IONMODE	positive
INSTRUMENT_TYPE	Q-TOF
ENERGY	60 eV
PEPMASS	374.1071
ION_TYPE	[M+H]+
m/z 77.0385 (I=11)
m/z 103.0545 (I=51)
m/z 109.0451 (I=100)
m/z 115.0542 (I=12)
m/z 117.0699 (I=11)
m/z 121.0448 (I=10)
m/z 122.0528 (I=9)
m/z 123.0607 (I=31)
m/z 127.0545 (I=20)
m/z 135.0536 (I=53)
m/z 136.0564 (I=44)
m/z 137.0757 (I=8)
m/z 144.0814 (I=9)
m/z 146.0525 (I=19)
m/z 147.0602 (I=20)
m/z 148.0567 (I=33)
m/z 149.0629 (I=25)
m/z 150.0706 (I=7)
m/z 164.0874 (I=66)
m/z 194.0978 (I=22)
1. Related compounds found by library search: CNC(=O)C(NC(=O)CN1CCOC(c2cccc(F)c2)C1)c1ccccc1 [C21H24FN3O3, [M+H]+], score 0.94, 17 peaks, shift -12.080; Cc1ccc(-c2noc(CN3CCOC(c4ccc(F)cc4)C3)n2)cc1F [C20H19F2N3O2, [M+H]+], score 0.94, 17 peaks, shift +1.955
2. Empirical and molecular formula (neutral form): C19H17ClFN3O2
3. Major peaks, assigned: 164.0874 C10H11FN+; 148.0567 C9H7FN+; 136.0564 C8H7FN+; 109.0451 C7H6F+; 103.0545 C8H7+
4. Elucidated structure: Fc1cccc(C2CN(Cc3nc(-c4cccc(Cl)c4)no3)CCO2)c1
